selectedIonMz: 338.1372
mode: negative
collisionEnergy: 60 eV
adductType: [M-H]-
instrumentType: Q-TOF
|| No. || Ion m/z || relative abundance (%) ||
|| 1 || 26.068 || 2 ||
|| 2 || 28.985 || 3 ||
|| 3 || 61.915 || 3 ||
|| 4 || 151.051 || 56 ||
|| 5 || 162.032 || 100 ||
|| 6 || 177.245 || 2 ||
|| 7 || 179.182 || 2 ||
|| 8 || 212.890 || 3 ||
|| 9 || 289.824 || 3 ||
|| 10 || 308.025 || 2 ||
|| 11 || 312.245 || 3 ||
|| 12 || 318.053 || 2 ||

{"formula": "C16H17N7O2", "smiles": "Cc1cc2c(N3CC(Nc4ncc([N+](=O)[O-])cc4C)C3)nccn2n1"}
